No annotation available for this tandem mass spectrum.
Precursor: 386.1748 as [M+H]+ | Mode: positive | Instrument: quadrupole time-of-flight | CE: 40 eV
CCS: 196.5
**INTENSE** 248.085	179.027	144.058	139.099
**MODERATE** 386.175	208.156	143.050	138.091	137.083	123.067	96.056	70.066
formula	C20H24ClN5O
smiles	CN(Cc1nccc(N)n1)C1CCN(C(=O)C2CC2c2ccc(Cl)cc2)C1
name	2-[({1-[2-(4-chlorophenyl)cyclopropanecarbonyl]pyrrolidin-3-yl}(methyl)amino)methyl]pyrimidin-4-amine
